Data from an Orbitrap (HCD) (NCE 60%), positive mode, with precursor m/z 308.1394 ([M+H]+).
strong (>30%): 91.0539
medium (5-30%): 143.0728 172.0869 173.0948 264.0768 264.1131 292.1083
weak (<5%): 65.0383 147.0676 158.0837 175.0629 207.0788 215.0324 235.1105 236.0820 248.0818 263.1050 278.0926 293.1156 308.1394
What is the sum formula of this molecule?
C18H17N3O2
Structure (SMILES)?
O(Cc1ccccc1)C(=O)NNc1cc(C)nc2ccccc12
